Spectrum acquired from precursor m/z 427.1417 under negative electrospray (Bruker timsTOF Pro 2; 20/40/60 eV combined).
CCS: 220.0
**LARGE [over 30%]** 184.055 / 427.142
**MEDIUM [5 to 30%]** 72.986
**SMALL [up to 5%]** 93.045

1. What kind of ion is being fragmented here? [M-H]-
2. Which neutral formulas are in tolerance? C19H23F3N4O2S (-0.9 ppm), C21H21FN4O5 (-1.5 ppm), C11H28ClF2N6O5P (-6.0 ppm), C21H24N4O4S (-6.7 ppm); 211 CHNOPSFCl formulas within 10 ppm
3. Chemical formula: C19H23F3N4O2S
4. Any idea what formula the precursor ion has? C19H22F3N4O2S-
5. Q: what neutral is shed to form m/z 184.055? C12H12F3NO
6. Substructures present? urea, benzene ring, trifluoromethyl
7. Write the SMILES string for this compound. CCCC(NC(=O)Nc1nnc(C2CCOCC2)s1)c1cccc(C(F)(F)F)c1
